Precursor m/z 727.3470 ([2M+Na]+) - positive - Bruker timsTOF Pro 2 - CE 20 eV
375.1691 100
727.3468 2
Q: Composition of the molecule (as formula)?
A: C21H24N2O3
